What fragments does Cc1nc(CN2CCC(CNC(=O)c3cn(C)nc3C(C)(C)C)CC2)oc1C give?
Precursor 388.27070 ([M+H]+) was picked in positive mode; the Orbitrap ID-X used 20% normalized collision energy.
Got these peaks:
strong, >30%	165.10243 [C9H13N2O+] 388.26990 [C21H34N5O2+]
medium, 5-30%	279.21868 [C15H27N4O+] 291.21855 [C16H27N4O+]
weak, <5%	110.06001 [C6H8NO+] 207.14946 [C12H19N2O+] 250.15495 [C13H20N3O2+]
